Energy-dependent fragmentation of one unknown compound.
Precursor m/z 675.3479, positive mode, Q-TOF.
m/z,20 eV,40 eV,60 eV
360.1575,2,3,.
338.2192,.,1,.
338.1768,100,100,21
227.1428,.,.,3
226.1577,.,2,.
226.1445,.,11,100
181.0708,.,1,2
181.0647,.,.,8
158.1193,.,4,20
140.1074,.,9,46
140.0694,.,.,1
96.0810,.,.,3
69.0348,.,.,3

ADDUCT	[2M+H]+
FRAGMENTS	338.1768 C18H25FNO4+, 158.1193 C8H16NO2+, 140.1074 C8H14NO+
FORMULA	C18H24FNO4
NAME	3-{1-[4-(2-fluorophenoxy)butanoyl]piperidin-3-yl}propanoic acid
SMILES	O=C(O)CCC1CCCN(C(=O)CCCOc2ccccc2F)C1
